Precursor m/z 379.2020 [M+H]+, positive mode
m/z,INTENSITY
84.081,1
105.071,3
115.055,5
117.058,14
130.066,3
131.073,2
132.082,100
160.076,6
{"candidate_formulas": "C16H26N8OS (-0.8 ppm), C23H26N2O3 (+1.0 ppm), C15H30F4N2O2S (-4.5 ppm), C15H27FN4O6 (+8.6 ppm), C10H26ClF3N10 (-9.3 ppm); 63 CHNOPSFCl formulas within 10 ppm", "formula": "C23H26N2O3", "smiles": "Cc1ccc(OC2CCN(C(=O)CN3C(=O)CCc4ccccc43)CC2)cc1", "instrument": "Bruker timsTOF Pro 2", "collision_energy": "60 eV", "ccs": "290.5"}
